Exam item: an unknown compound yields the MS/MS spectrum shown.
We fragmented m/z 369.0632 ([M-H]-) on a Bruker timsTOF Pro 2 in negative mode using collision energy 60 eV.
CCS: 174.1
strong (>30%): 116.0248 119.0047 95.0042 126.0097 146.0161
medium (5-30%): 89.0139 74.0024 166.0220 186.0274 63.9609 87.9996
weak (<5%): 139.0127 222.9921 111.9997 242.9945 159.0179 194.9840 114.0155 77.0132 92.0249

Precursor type [M-H]-; M(neutral) = 369.0632 + 1.0073 = 370.0705 Da.
Accurate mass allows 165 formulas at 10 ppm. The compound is C15H13F3N4O2S (-1.8 ppm, 10 rings plus double bonds).
Main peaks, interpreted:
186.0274 C7H3F3N3-, loss of C8H9NO2S
166.0220 C7H2F2N3-, loss of C8H10FNO2S
146.0161 C7HFN3-, loss of C8H11F2NO2S
116.0248 C6H2N3-, loss of C9H10F3NO2S
63.9609 O2S-, loss of C15H12F3N4
Substructures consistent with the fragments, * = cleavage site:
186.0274 *c1nnc2ccc(C(F)(F)F)cn12
116.0248 *c1ccc2nnc(*)n2c1
Candidate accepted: O=S(=O)(Cc1ccccc1)NCc1nnc2ccc(C(F)(F)F)cn12, C15H13F3N4O2S.
